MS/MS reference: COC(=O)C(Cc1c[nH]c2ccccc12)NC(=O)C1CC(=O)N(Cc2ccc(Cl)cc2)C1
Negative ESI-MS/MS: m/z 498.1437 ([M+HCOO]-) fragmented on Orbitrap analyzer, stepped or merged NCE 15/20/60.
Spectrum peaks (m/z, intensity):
**Medium** 124.039	166.005	170.045	223.026
**Strong** 138.019	291.052	323.078	452.136
